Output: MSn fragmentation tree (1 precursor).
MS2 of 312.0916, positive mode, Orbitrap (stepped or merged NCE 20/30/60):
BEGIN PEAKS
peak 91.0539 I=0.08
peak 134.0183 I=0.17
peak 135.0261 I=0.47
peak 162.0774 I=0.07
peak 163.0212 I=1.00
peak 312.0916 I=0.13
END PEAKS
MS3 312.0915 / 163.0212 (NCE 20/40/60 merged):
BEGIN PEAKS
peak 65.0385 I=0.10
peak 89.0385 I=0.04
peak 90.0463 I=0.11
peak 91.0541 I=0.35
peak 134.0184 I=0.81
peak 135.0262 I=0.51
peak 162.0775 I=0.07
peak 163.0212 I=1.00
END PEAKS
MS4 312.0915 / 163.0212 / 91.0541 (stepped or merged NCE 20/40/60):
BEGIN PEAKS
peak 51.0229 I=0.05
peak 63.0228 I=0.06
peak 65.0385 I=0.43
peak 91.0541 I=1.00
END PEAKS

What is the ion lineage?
C15H14N5OS+, minus C6H7N5 gives C9H7OS+
{"adduct": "[M+H]+", "formula": "C15H13N5OS", "smiles": "Cn1ncc2c(NCc3cc(-c4ccoc4)cs3)ncnc21"}
